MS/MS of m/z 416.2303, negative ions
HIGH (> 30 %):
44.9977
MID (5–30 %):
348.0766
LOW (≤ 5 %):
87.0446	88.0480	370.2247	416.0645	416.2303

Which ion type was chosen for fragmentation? [M+HCOO]-
Formula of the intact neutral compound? C20H29N5O2
Propose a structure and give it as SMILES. CC(=O)NCC1CN(C(=O)c2ccn(C(C)C)c2C)CC1c1cncn1C
Which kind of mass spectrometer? Orbitrap ID-X
Energy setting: NCE 15/20/60 merged
